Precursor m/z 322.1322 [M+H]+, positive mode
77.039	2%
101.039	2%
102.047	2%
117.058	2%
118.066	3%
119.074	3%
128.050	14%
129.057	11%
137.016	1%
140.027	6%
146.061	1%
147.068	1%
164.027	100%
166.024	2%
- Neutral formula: C16H20ClN3O2
- Report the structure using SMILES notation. O=C(NC1CN(C(=O)c2cc(Cl)ccc2NCC)C1)C1CC1
- Instrument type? Bruker timsTOF Pro 2
- CE: 60 eV
- Collision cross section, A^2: 171.5
